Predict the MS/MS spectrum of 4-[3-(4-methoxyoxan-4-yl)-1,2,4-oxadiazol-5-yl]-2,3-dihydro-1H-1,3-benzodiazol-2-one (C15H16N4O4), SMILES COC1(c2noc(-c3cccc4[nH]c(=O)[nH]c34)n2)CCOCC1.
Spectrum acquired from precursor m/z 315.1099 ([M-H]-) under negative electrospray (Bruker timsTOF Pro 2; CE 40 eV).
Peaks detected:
129.0332 18
132.0331 29 C7H4N2O-
157.0283 73
159.0195 3
183.0300 3 C9H3N4O-
200.0339 100
253.0741 8 C13H9N4O2-
Collision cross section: 178.3
